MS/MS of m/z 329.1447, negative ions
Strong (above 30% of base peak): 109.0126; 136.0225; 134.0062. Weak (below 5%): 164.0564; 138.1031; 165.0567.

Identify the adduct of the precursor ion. [M-H]-. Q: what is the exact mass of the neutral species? 330.1514. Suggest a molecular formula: C17H22N4OS. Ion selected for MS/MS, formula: C17H21N4OS-. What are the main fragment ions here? 138.1031 C7H12N3-, 136.0225 C7H6NS-, 134.0062 C7H4NS-, 109.0126 C6H5S-. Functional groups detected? urea, thioether, benzene ring, pyrazole. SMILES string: Cc1[nH]ncc1CCCNC(=O)NC1CCSc2ccccc21. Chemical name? 1-(3,4-dihydro-2H-1-benzothiopyran-4-yl)-3-[3-(5-methyl-1H-pyrazol-4-yl)propyl]urea. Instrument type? Bruker timsTOF Pro 2. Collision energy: 60 eV. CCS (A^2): 177.1.
